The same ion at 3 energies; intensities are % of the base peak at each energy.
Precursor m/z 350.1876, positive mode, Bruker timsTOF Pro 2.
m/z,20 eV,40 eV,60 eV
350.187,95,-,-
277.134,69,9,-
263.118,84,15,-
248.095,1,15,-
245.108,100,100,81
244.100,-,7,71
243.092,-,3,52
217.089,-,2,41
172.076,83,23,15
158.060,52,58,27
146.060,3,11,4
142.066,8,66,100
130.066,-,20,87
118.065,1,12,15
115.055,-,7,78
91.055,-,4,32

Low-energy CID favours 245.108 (C17H13N2+), whereas high-energy CID favours 142.066 (C10H8N+).
ADDUCT: [M+H]+
FRAGMENTS: 277.134 C18H17N2O+, 263.118 C17H15N2O+, 248.095 C16H12N2O+, 245.108 C17H13N2+, 244.100 C17H12N2+, 243.092 C17H11N2+, 217.089 C16H11N+, 172.076 C11H10NO+
FORMULA: C21H23N3O2
SMILES: COc1nc2ccccc2cc1CNc1cccc(CN(C)C(C)=O)c1
